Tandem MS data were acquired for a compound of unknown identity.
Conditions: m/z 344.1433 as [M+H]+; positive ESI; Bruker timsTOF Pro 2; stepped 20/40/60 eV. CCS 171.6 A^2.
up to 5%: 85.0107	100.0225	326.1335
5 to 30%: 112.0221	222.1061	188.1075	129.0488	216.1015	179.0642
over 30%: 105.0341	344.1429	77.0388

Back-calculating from [M+H]+, 344.1433 - 1.0073 yields a neutral mass of 343.1360 Da.
My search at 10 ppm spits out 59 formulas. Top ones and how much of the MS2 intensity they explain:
C15H22FN3O3S -1.7 ppm, 100%
C18H21N3O2S +1.7 ppm, 100%
C13H22ClN7S +4.2 ppm, 100%
C18H21N3O2S and C13H22ClN7S explain the fragments about equally well. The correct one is C18H21N3O2S (+1.7 ppm, RDBE 10).
Peak-by-peak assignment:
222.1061 C11H16N3S+, loss of C7H6O2
188.1075 C12H14NO+, loss of C6H8N2OS
112.0221 C5H6NS+, loss of C13H16N2O2
105.0341 C7H5O+, loss of C11H17N3OS; benzoyl
77.0388 C6H5+, loss of C12H17N3O2S; phenyl
The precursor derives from 1-benzoyl-N-[2-(1,3-thiazol-4-yl)ethyl]piperidine-4-carboxamide (C18H21N3O2S), SMILES O=C(NCCc1cscn1)C1CCN(C(=O)c2ccccc2)CC1.
